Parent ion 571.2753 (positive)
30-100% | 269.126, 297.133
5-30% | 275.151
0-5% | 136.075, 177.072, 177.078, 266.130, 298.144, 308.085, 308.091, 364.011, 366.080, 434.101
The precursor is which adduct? [2M+Na]+
Anyone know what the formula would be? C14H18N4O2
Write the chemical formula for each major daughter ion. 297.133 C14H18N4NaO2+
How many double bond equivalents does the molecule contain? 8
Structure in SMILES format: COc1cccc(-c2nnn(C3CCCCC3O)n2)c1
Common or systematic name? 2-[5-(3-methoxyphenyl)-2H-1,2,3,4-tetrazol-2-yl]cyclohexan-1-ol
Which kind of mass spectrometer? Bruker timsTOF Pro 2
Collision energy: 40 eV
Collision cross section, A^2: 230.5
